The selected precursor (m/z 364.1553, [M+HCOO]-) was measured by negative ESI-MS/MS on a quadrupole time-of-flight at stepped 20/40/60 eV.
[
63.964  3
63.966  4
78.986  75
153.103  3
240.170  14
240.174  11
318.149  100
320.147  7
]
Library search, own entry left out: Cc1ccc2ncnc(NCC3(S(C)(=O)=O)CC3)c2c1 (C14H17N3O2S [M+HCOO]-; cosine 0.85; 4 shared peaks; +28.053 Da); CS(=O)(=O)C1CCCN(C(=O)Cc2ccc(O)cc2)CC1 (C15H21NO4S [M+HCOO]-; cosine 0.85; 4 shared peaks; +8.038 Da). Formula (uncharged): C13H25N3O4S. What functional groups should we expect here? amide; alcohol; tertiary amine; sulfonamide; pyrrolidine. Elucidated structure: CN(CC(=O)NC1CCCC1N1CCC(O)C1)S(C)(=O)=O. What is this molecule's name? N-[(1R,2S)-2-(3-hydroxypyrrolidin-1-yl)cyclopentyl]-2-(N-methylmethanesulfonamido)acetamide.
